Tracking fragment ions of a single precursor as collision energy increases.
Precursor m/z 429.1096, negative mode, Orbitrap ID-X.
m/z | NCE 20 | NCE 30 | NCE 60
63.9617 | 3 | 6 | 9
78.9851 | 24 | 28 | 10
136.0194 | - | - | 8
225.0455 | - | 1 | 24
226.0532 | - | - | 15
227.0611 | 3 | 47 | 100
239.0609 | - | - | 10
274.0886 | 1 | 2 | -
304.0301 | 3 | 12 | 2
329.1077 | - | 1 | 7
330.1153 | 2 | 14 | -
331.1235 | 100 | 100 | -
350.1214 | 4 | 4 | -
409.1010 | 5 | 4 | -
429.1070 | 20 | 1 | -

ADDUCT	[M-H]-
FORMULA	C22H20F2N2O3S
SMILES	Cc1ccccc1CN(c1ccc(C(=O)Nc2ccc(F)cc2F)cc1)S(C)(=O)=O
NAME	N-(2,4-difluorophenyl)-4-[(2-methylbenzyl)(methylsulfonyl)amino]benzamide
